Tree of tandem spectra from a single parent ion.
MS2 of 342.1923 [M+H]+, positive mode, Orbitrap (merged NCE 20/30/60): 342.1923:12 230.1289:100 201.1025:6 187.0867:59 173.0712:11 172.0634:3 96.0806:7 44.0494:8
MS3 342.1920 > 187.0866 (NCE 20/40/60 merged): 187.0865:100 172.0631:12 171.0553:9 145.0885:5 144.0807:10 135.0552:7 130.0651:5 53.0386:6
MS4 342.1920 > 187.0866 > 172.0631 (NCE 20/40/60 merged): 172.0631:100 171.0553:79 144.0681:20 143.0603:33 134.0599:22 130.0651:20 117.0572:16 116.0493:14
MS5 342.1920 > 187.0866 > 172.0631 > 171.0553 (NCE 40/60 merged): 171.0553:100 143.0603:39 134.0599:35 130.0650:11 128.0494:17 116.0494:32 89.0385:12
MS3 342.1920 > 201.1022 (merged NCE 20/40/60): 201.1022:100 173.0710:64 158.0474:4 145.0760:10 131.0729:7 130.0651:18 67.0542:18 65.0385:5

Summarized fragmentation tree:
C18H24N5O2+ -(C7H13N3O)-> C11H11N2O+ -(CH3)-> C10H8N2O+ -(H)-> C10H7N2O+
C18H24N5O2+ -(C6H11N3O)-> C12H13N2O+
FORMULA	C18H23N5O2
SMILES	CC(C)c1noc(CN2CCC(n3c(=O)[nH]c4ccccc43)CC2)n1
